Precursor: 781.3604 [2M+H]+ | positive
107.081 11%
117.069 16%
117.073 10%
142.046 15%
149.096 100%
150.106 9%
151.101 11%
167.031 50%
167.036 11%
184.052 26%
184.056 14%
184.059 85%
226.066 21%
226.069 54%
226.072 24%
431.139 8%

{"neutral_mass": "390.1755", "formula": "C21H24F2N2O3", "smiles": "COCC(C)(NC(=O)CC(NC(C)=O)c1c(F)cccc1F)c1ccccc1", "instrument": "Bruker timsTOF Pro 2", "collision_energy": "60 eV", "ccs": "266.3"}
